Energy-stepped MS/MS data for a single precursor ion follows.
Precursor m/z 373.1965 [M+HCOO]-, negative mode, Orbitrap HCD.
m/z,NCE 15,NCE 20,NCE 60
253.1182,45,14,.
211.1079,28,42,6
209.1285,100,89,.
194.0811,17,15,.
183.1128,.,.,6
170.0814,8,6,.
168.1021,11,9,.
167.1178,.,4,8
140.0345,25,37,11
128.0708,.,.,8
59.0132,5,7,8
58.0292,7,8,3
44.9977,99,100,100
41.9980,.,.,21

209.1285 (C11H17N2O2-) dominates at low energy and 44.9977 (CHO2-) at high energy.
- Which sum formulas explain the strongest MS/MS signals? 253.1182 C12H17N2O4-; 211.1079 C10H15N2O3-; 209.1285 C11H17N2O2-; 194.0811 C10H12NO3-; 168.1021 C9H14NO2-; 140.0345 C6H6NO3-; 44.9977 CHO2-; 41.9980 CNO-
- Elemental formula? C16H28N2O5
- To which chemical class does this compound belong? Carboxylic acids and derivatives / Amino acids, peptides, and analogues
- Assigned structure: CCCC(NC(=O)OC(C)(C)C)C(OC(C)=O)C(=O)NC1CC1
